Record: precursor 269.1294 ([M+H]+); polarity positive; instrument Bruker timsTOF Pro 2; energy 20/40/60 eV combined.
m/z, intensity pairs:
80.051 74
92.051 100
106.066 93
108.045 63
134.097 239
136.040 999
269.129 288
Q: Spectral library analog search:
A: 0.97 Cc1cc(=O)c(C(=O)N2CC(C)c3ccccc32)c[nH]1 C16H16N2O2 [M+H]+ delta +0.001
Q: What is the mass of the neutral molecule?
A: 268.1212
Q: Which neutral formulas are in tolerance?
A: C14H21O3P (-2.6 ppm), C16H16N2O2 (+3.5 ppm), C11H22FO4P (-6.9 ppm), C9H13FN8O (+9.3 ppm); 20 CHNOPSFCl formulas within 10 ppm
Q: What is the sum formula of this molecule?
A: C16H16N2O2
Q: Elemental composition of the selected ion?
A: C16H17N2O2+
Q: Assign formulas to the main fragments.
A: 136.040 C7H6NO2+; 134.097 C9H12N+; 92.051 C6H6N+
Q: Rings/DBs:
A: 10
Q: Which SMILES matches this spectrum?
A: Cc1cc(=O)c(C(=O)N2CCCc3ccccc32)c[nH]1
